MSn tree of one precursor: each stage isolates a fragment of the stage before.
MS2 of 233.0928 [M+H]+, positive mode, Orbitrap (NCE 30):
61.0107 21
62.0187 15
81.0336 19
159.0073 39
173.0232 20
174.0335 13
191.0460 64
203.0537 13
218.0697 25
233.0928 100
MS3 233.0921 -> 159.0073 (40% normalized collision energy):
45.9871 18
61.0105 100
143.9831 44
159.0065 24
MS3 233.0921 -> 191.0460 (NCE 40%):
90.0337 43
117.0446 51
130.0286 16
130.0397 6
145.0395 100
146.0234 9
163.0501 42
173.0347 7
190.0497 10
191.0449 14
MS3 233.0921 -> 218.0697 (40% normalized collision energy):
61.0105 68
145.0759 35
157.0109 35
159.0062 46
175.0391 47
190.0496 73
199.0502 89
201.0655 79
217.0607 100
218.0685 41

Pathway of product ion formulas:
C12H13N2O3+ -(C3H6)-> C9H7N2O3+
C12H13N2O3+ -(CH3)-> C11H10N2O3+
1. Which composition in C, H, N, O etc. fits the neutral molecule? C12H12N2O3
2. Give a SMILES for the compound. CC(C)n1nc(C(=O)O)c2ccccc2c1=O
